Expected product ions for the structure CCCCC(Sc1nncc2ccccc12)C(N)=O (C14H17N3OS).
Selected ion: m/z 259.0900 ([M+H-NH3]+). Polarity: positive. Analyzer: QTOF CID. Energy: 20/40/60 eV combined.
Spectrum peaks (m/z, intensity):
102.034 (Intensität 10)
103.042 (Intensität 9)
104.050 (Intensität 5)
117.058 (Intensität 30)
129.045 (Intensität 9) [C8H5N2+]
131.061 (Intensität 26) [C8H7N2+]
136.022 (Intensität 6)
146.006 (Intensität 10) [C8H4NS+]
148.021 (Intensität 7)
163.033 (Intensität 88) [C8H7N2S+]
175.033 (Intensität 15) [C9H7N2S+]
187.033 (Intensität 6) [C10H7N2S+]
231.096 (Intensität 75) [C13H15N2S+]
259.090 (Intensität 100) [C14H15N2OS+]
CCS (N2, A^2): 154.9
